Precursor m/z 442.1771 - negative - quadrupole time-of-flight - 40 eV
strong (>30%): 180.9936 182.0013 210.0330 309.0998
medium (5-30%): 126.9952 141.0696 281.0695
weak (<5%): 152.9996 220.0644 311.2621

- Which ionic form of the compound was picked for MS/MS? [M+HCOO]-
- Mass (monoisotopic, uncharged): 397.1768
- Best-fit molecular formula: C19H28ClN3O4
- Annotated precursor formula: C20H29ClN3O6-
- Major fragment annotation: 309.0998 C15H18ClN2O3-, 210.0330 C10H9ClNO2-, 182.0013 C8H5ClNO2-
- Suggested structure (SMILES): CCOc1cc(Cl)ccc1CNC(=O)N1CCCC(O)(CC(=O)N(C)C)C1
